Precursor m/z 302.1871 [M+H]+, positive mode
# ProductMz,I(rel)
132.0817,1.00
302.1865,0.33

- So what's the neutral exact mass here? 301.1790
- Neutral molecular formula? C17H23N3O2
- Can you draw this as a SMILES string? CC(=O)N1CCN(C(=O)CN2CCc3ccccc32)C(C)C1
- Instrument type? Bruker timsTOF Pro 2
- CE: 20 eV
